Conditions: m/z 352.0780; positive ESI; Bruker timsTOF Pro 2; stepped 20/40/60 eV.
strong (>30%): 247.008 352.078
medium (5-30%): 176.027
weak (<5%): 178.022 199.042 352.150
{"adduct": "[M+Na]+", "candidate_formulas": "C18H16FNO2S (+0.6 ppm), C21H15NOS (+4.1 ppm), C15H18Cl2FN3 (+7.9 ppm), C12H15N3O8 (+8.7 ppm); 65 CHNOPSFCl formulas within 10 ppm", "formula": "C18H16FNO2S", "fragments": "247.008 C10H7FNNaO2S+", "groups": "benzene ring; aryl fluoride", "name": "2-(4-fluorophenyl)-4-{[(3-methylphenyl)methanesulfinyl]methyl}-1,3-oxazole", "smiles": "Cc1cccc(CS(=O)Cc2coc(-c3ccc(F)cc3)n2)c1"}
